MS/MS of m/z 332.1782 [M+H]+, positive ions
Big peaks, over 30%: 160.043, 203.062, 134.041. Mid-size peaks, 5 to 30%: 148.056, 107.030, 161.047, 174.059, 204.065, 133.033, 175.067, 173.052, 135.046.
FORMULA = C18H22FN3O2
SMILES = CCOC1CCN(C(=O)c2cc(C)n(-c3ccc(F)cc3)n2)CC1
NAME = 4-ethoxy-1-[1-(4-fluorophenyl)-5-methyl-1H-pyrazole-3-carbonyl]piperidine
INSTRUMENT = Bruker timsTOF Pro 2
COLLISION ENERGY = 60 eV
